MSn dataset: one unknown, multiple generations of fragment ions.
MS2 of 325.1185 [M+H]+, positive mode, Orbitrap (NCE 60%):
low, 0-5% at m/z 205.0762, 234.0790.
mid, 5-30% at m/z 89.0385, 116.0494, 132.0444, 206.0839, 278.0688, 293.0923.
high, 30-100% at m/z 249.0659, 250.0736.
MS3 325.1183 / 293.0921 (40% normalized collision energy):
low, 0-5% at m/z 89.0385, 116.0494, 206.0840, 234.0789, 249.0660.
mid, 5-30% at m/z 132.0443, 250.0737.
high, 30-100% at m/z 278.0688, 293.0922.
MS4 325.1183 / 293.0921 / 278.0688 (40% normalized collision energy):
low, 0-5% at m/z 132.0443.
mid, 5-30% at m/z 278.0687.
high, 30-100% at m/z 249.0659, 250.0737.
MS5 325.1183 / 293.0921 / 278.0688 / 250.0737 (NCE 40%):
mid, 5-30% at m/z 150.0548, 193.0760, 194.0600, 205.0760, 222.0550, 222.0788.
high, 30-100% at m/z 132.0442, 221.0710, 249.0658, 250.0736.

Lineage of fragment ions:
C18H17N2O4+, minus CH4O gives C17H13N2O3+, minus CH3 gives C16H10N2O3+, minus CO gives C15H10N2O2+
FORMULA	C18H16N2O4
SMILES	c1cc(OC)ccc1-n1cnc(C(=O)OC)c1-c1ccccc1O
